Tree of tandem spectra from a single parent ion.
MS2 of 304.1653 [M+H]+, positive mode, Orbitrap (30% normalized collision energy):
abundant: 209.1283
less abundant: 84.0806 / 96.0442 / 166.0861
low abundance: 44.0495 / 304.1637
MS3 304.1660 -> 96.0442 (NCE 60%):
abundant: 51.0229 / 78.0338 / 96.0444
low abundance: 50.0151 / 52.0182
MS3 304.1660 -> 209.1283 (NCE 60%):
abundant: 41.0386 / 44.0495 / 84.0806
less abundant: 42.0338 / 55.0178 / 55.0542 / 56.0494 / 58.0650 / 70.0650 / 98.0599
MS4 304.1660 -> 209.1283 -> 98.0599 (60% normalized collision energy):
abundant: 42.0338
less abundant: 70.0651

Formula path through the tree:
C16H22N3O3+ -(C11H16N2O2)-> C5H6NO+
C16H22N3O3+ -(C5H5NO)-> C11H17N2O2+ -(C6H9NO)-> C5H8NO+
{"formula": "C16H21N3O3", "smiles": "C1CN(C(=O)C2CC(=O)N(C)C2)CCC1Oc1ccccn1"}
